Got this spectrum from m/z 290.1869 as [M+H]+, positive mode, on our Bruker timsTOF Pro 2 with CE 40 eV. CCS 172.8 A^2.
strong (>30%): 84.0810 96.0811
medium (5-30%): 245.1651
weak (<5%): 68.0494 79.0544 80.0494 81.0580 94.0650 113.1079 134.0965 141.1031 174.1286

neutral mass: 289.1790
precursor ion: C16H24N3O2+
fragments: 245.1651 C15H21N2O+, 141.1031 C7H13N2O+, 113.1079 C6H13N2+, 96.0811 C6H10N+, 84.0810 C5H10N+
neutral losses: CH3NO (formamide (or NH3 + CO)) to 245.1651
diagnostic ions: 84.0810 = tetrahydropyridinium (piperidine type)
formula: C16H23N3O2
smiles: C1CCCC(C(N)=O)N1CC(=O)Nc1ccc(CC)cc1
